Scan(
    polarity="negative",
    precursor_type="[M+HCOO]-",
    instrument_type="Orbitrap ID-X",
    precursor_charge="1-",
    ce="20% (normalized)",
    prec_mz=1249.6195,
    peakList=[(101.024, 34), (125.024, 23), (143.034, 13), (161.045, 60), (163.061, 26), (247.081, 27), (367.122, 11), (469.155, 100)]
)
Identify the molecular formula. C59H96O25
Proposed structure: C12(C)CCC(OC3OCC(O)C(O)C3OC3OC(CO)C(O)C(O)C3OC3OC(C)C(O)C(O)C3O)C(C)(C)C1CCC1(C)C2CC=C2C3CC(C)(C)CCC3(C(=O)OC3OC(CO)C(OC4OC(C)C(O)C(O)C4O)C(O)C3O)CCC21C
